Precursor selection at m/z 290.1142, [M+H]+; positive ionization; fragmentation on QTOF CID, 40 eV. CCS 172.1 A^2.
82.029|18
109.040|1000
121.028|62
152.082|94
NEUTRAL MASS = 289.1063
CANDIDATE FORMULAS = C9H18F3N3O2S (-0.9 ppm), C14H15N3O4 (+2.3 ppm), C8H17F2N3O6 (-5.6 ppm); 33 CHNOPSFCl formulas within 10 ppm
FORMULA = C14H15N3O4
SMILES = Cn1cc(C(=O)NCCOc2ccc(C(=O)O)cc2)cn1
